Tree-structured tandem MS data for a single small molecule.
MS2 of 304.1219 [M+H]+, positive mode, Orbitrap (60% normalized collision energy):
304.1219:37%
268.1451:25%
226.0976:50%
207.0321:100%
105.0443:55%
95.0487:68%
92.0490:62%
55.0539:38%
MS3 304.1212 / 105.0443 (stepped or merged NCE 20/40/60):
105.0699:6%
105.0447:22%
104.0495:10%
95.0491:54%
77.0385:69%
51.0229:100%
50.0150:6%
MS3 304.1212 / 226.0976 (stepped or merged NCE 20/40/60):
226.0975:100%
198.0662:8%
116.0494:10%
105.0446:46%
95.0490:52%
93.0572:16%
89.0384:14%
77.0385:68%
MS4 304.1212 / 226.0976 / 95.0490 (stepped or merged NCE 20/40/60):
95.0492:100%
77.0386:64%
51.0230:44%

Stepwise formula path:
C16H19ClN3O+, minus C3H7Cl gives C13H12N3O+
{"formula": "C16H18ClN3O", "smiles": "CC1CCN(c2cnn(-c3ccccc3)c(=O)c2Cl)CC1"}
